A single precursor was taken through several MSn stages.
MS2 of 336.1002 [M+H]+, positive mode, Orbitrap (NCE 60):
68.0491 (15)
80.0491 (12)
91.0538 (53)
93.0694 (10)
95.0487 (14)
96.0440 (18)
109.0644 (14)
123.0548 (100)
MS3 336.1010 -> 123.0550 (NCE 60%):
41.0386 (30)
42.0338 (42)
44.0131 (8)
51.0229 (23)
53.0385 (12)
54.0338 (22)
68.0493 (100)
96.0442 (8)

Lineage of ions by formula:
C15H18N3O4S+ -(C9H11NO3S)-> C6H7N2O+
- Anyone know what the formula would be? C15H17N3O4S
- SMILES: COc1ccc(C)cc1S(=O)(=O)N1CCc2nc[nH]c(=O)c2C1
- What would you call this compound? 6-(2-methoxy-5-methylbenzenesulfonyl)-3H,4H,5H,6H,7H,8H-pyrido[4,3-d]pyrimidin-4-one
